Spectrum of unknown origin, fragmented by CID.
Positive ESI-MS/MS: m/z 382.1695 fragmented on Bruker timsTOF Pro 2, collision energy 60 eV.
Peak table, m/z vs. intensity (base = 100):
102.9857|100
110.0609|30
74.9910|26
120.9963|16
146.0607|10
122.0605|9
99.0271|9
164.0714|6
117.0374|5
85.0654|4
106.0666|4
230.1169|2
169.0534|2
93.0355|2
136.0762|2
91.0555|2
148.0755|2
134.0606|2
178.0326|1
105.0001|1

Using [M+H]+, the arithmetic 382.1695 - 1.0073 gives 381.1622 Da for M.
Note: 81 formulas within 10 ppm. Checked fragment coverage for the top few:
C19H27NO5S +3.2 ppm, 100%
C17H24FN5O2S -3.3 ppm, 100%
C18H28N3O2PS -4.6 ppm, 100%
Candidate C19H27NO5S preferred (+3.2 ppm, RDBE 7); candidates such as C17H24FN5O2S achieve the same coverage only with more heteroatom kinds.
Interpreting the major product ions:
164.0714 C9H10NO2+, loss of C10H18O3S
146.0607 C9H8NO+, loss of C10H20O4S
122.0605 C7H8NO+, loss of C12H20O4S
120.9963 C3H5O3S+, loss of C16H23NO2
117.0374 C5H9OS+, loss of C14H19NO4
110.0609 C6H8NO+, loss of C13H20O4S
102.9857 C3H3O2S+, loss of C16H25NO3
99.0271 C5H7S+, loss of C14H21NO5
74.9910 C2H3OS+, loss of C17H25NO4
Pieces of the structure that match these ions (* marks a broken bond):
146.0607 *CCC(=O)Nc1cccc(*)c1
122.0605 *COc1cccc(N*)c1
120.9963 *C(=O)CCS(*)(=O)=O
110.0609 *Nc1cccc(O*)c1
Identified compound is 3-(cyclopentanesulfonyl)-N-{3-[(oxolan-2-yl)methoxy]phenyl}propanamide; C19H27NO5S; O=C(CCS(=O)(=O)C1CCCC1)Nc1cccc(OCC2CCCO2)c1
